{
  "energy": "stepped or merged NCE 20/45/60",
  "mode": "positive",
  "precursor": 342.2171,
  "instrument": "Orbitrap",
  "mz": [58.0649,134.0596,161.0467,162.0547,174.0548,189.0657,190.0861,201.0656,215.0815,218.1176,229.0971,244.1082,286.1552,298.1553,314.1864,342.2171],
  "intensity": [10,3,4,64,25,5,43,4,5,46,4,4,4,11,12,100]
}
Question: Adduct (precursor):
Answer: [M+H]+
Question: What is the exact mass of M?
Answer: 341.2103
Question: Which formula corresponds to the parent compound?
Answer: C20H27N3O2
Question: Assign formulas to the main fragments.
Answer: 314.1864 C18H24N3O2+, 298.1553 C17H20N3O2+, 218.1176 C13H16NO2+, 190.0861 C11H12NO2+, 58.0649 C3H8N+
Question: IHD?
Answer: 9
Question: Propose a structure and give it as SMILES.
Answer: CCOc1cc2nccc(N3CC4CN(C)CC4C3)c2cc1OCC
Question: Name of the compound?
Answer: 4-[(3aR,6aS)-5-methyl-octahydropyrrolo[3,4-c]pyrrol-2-yl]-6,7-diethoxyquinoline
